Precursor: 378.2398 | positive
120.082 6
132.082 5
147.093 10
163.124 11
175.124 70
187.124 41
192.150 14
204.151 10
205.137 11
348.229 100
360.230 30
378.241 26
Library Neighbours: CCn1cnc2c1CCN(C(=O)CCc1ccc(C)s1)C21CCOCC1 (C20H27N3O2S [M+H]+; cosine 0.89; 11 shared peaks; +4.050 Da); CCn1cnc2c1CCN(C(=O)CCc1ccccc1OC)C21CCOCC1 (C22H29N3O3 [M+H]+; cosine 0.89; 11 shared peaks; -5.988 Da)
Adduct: [M+H]+
Neutral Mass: 377.2315
Candidate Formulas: C13H31N9O2S (+1.0 ppm), C19H36ClNO4 (-2.0 ppm), C20H31N3O4 (+2.8 ppm), C17H35N3O4S (-6.1 ppm); 33 CHNOPSFCl formulas within 10 ppm
Formula: C20H31N3O4
Precursor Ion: C20H32N3O4+
Fragments: 360.230 C20H30N3O3+, 348.229 C19H30N3O3+, 192.150 C11H18N3+, 187.124 C12H15N2+, 175.124 C11H15N2+
Smiles: CCn1cnc2c1CCN(C(=O)CCOCC1CCCO1)C21CCOCC1
Instrument: Bruker timsTOF Pro 2
Collision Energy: 40 eV
Ccs: 188.3
